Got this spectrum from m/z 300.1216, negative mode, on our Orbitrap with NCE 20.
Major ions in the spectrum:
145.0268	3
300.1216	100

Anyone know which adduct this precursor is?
[M-H]-
Elemental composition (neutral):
C15H18F3NO2
Functional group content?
amide, benzene ring, trifluoromethyl
Which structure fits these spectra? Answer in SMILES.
c1(C(F)(F)F)cccc(C(=O)NCC2(C)CCOCC2)c1
